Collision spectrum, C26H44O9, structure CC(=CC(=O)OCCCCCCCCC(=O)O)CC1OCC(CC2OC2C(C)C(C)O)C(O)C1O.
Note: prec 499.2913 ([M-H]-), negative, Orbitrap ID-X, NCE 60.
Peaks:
- Abundant: 173.1180 [C9H17O3-]
- Less abundant: 95.0499 [C6H7O-]; 97.0655 [C6H9O-]; 123.0448 [C7H7O2-]; 127.1125 [C8H15O-]
- Low abundance: 79.0549 [C6H7-]
